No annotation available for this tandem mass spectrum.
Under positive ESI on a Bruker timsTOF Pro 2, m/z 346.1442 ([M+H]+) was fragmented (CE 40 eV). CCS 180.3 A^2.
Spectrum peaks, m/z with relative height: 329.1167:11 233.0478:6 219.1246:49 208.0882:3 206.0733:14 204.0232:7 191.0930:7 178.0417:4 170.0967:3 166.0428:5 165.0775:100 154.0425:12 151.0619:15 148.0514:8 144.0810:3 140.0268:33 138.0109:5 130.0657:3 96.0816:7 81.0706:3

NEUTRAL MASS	345.1356
PRECURSOR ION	C17H21ClN5O+
FRAGMENTS	219.1246 C11H15N4O+; 206.0733 C12H13ClN+; 165.0775 C7H9N4O+; 151.0619 C6H7N4O+; 140.0268 C7H7ClN+
FORMULA	C17H20ClN5O
GROUPS	amide, aniline nitrogen, benzene ring, piperidine, aryl chloride
SMILES	N(CC1CCCN(c2ccc(C(N)=O)nn2)C1)c1ccc(Cl)cc1
NAME	6-(3-{[(4-chlorophenyl)amino]methyl}piperidin-1-yl)pyridazine-3-carboxamide
